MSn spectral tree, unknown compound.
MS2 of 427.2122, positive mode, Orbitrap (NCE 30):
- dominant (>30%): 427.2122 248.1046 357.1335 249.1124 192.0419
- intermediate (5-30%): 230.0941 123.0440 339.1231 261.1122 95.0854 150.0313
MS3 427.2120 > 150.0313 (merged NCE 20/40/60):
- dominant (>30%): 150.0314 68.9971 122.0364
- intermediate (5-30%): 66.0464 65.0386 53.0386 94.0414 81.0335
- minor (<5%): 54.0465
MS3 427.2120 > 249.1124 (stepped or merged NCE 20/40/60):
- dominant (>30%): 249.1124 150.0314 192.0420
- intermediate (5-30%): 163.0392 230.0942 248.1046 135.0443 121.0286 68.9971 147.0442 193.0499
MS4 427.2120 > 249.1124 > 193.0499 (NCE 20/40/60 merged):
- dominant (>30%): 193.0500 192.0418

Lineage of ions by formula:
C25H31O6+ -(C17H25O3)-> C8H6O3+
C25H31O6+ -(C11H14O2)-> C14H17O4+ -(C4H8)-> C10H9O4+
1. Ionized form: [M+H]+
2. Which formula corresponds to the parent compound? C25H30O6
3. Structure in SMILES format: CCCCCc1cc2cc(O)cc(Oc3c(O)cc(O)cc3CCCCC)c2c(=O)o1
